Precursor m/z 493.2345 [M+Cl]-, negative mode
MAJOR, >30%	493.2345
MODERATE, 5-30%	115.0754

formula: C27H38O6
class: Pregnane steroids
groups: ester; ketone; alcohol; steroid-type tetracycle
smiles: CC(C)(C)CC(=O)OCC(=O)C1(O)CCC2C3CCC4=CC(=O)C=CC4(C)C3C(O)CC21C
name: prednisolone tebutate
instrument: Orbitrap ID-X
collision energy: NCE 20
